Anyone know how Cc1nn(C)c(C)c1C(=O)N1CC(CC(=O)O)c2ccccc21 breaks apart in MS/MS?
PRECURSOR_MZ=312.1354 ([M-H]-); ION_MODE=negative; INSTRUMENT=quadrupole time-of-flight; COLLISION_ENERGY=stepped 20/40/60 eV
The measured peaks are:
intense (> 30 %): 268.1458, 312.1358
moderate (5–30 %): 109.0777, 116.0513, 130.0669, 132.0821, 158.0612, 250.1353, 252.1153
faint (≤ 5 %): 107.0621, 151.0871, 239.1189
CCS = 178.0
